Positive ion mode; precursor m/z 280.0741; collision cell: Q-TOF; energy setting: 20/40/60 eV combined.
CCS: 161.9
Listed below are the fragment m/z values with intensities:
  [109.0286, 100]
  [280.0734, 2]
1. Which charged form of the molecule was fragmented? [M+H]+
2. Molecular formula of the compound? C14H14ClNO3
3. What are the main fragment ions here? 109.0286 C6H5O2+
4. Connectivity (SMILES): COc1cc(Cl)c(C)cc1NC(=O)c1ccc(C)o1
5. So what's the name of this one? N-(4-chloro-2-methoxy-5-methylphenyl)-5-methylfuran-2-carboxamide
